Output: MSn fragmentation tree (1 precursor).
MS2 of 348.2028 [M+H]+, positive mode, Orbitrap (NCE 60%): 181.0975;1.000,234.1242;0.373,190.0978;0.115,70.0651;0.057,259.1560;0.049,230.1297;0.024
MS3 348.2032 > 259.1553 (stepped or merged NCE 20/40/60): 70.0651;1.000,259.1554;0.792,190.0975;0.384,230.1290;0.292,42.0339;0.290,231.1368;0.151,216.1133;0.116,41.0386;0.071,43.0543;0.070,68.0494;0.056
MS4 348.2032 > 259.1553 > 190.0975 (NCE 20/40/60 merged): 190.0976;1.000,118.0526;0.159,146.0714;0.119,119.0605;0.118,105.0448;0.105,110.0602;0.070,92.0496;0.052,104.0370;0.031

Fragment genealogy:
C17H26N5O3+ -(C3H7NO2)-> C14H19N4O+ -(C4H7N)-> C10H12N3O+
- Proposed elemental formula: C17H25N5O3
- Annotation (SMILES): CCNC(=O)N1CCN(C(=O)c2cc(N3CCOCC3)ccn2)CC1
